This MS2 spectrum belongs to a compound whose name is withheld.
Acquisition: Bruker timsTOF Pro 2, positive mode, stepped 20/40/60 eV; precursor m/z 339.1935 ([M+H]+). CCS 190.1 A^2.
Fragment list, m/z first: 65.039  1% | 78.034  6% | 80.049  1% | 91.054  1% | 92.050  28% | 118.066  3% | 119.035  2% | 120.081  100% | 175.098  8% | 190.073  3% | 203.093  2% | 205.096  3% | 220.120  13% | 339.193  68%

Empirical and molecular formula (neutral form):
C18H22N6O
Can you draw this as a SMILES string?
CCC(NC(=O)c1cc(C(C)(C)C)n2ncnc2n1)c1ccccn1
Best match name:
7-tert-butyl-N-[(1S)-1-(pyridin-2-yl)propyl]-[1,2,4]triazolo[1,5-a]pyrimidine-5-carboxamide
